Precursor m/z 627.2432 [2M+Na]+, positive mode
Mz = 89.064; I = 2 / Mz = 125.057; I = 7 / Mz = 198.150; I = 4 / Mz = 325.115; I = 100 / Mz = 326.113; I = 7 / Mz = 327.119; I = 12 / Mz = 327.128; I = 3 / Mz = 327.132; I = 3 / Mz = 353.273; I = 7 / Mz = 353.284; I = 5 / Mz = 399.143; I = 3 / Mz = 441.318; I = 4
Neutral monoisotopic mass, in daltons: 302.1267. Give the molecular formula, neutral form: C16H18N2O4. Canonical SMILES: Cc1ccc(C(=O)NC(C)c2ccc(OCC(N)=O)cc2)o1. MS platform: Bruker timsTOF Pro 2. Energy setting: stepped 20/40/60 eV.
